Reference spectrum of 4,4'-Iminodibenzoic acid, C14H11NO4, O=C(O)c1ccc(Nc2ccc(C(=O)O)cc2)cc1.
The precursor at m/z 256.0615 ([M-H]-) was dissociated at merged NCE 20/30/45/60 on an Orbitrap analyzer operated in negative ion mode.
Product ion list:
92.0499 4 C6H6N-
166.0653 21 C12H8N-
168.0810 64 C12H10N-
212.0707 61 C13H10NO2-
256.0604 100 C14H10NO4-
